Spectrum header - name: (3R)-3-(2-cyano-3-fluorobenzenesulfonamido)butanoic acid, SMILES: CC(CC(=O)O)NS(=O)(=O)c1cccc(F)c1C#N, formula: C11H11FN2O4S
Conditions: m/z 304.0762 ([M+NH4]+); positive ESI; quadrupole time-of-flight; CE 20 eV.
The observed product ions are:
>30%: m/z 201.0126 [C7H6FN2O2S+] 227.0290 [C9H8FN2O2S+] 263.0514
5-30%: m/z 229.0215 269.0417 [C11H10FN2O3S+] 287.0545
<5%: m/z 203.0092 228.0274
Ion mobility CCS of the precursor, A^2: 161.5
